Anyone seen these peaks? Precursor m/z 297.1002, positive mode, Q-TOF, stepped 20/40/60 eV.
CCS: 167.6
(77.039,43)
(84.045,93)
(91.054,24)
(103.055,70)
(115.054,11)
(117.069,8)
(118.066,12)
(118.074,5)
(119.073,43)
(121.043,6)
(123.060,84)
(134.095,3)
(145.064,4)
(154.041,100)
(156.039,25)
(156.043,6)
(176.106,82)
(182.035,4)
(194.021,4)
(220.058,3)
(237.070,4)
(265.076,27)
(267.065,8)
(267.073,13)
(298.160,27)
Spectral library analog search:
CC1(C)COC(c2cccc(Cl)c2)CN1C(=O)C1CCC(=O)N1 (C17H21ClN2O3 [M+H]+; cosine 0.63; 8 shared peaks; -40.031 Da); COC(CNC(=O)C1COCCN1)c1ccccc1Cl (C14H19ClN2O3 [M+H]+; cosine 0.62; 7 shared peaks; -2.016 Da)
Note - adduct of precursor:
[M+H]+
Write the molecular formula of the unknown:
C14H17ClN2O3
Q: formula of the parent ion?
C14H18ClN2O3+
Which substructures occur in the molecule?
amide, lactam, methoxy, benzene ring, aryl chloride
What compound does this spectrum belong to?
(2R)-N-[2-(3-chlorophenyl)-2-methoxyethyl]-5-oxopyrrolidine-2-carboxamide
Please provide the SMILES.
COC(CNC(=O)C1CCC(=O)N1)c1cccc(Cl)c1
